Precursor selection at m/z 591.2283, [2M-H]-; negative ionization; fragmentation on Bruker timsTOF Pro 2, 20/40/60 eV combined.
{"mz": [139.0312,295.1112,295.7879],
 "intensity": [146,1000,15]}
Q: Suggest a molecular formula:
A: C14H17FN2O4
Q: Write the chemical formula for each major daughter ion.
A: 139.0312 C6H4FN2O-
Q: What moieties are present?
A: carboxylic acid, amide, pyridine, aryl fluoride
Q: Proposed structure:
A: c1ncc(C(=O)NCC(C(=O)O)C2CCOCC2)cc1F
Q: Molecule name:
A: 3-[(5-fluoropyridin-3-yl)formamido]-2-(oxan-4-yl)propanoic acid
